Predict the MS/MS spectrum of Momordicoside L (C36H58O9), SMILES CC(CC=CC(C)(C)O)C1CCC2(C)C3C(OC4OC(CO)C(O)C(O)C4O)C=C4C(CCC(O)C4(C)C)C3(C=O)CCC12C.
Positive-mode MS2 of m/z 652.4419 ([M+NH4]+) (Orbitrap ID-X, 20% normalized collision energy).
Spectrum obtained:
437.3419:100
409.3472:67
419.3312:63
391.3366:50
309.2581:23
203.1794:21
109.1008:18
217.1587:14
401.3209:8
187.1480:8
337.2531:7
217.1953:6
363.2676:5
381.2796:5
189.1637:5
215.1799:5
